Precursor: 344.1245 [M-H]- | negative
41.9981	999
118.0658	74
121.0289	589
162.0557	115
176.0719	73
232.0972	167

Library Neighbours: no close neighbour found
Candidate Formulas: C17H19N3O5 (-2.0 ppm), C11H28N3O3PS2 (+2.3 ppm), C8H21F2N9S2 (-3.4 ppm), C10H25ClN5O4P (-4.3 ppm); 30 CHNOPSFCl formulas within 5 ppm
Formula: C17H19N3O5
Rdbe: 10
Groups: amide, imide, urea, benzene ring, morpholine
Smiles: CC1(c2cccc(C(=O)N3CC4COCC(C3)O4)c2)NC(=O)NC1=O
Instrument: Orbitrap ID-X
Collision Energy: NCE 60%
